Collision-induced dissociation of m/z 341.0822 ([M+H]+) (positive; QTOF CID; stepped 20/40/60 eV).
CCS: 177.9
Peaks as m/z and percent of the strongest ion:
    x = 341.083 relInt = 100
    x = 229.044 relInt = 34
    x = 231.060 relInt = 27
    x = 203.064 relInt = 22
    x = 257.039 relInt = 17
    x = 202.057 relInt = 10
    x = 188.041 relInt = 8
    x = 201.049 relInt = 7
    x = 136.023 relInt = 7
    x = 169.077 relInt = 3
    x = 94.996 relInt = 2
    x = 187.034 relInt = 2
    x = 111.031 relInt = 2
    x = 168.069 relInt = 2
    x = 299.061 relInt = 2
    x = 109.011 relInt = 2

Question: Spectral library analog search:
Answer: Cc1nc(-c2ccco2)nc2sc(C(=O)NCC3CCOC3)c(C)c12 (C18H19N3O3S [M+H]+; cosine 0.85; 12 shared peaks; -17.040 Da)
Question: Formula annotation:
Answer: C15H12N6O2S
Question: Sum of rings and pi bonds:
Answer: 13
Question: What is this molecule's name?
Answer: 2-(furan-2-yl)-4,5-dimethyl-N-(4H-1,2,4-triazol-3-yl)thieno[2,3-d]pyrimidine-6-carboxamide
Question: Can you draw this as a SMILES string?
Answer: Cc1nc(-c2ccco2)nc2sc(C(=O)Nc3nnc[nH]3)c(C)c12
